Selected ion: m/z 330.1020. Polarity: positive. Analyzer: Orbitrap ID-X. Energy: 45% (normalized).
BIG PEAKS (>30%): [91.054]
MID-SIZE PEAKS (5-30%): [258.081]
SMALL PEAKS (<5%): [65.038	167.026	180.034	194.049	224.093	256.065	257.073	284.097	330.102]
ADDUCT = [M+H]+
FORMULA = C15H15N5O2S
DIAGNOSTIC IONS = 91.054 = benzyl/tropylium
GROUPS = carboxylic acid; thioether; benzene ring; imidazole; pyrimidine
SMILES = CC(Sc1nc2c(N)ncnc2n1Cc1ccccc1)C(=O)O
